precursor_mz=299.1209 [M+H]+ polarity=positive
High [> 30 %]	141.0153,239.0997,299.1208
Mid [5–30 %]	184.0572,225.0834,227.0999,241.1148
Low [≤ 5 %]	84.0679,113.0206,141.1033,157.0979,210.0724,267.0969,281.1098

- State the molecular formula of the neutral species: C14H16F2N2O3
- Which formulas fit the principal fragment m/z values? 241.1148 C12H15F2N2O+; 239.0997 C12H13F2N2O+; 225.0834 C11H11F2N2O+; 184.0572 C9H8F2NO+; 141.0153 C7H3F2O+
- What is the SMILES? COCC(=O)N1CCN(C(=O)c2cc(F)cc(F)c2)CC1
- Instrument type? Bruker timsTOF Pro 2
- CE: 20 eV
- CCS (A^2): 169.2
